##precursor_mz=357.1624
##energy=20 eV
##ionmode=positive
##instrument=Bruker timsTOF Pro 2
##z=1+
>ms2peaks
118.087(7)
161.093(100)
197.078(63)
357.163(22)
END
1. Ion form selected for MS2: [M+H]+
2. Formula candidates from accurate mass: C18H26FO4P (-0.4 ppm), C17H22F2N2O4 (+1.0 ppm), C18H18F2N6 (-2.7 ppm), C15H27F2O5P (-3.6 ppm), C15H21F5N2O2 (+7.9 ppm); 70 CHNOPSFCl formulas within 10 ppm
3. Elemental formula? C17H22F2N2O4
4. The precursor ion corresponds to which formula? C17H23F2N2O4+
5. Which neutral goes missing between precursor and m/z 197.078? C6H12N2O3
6. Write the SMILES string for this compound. O=C(NCC1(CO)COC1)NC1CCCc2cc(OC(F)F)ccc21
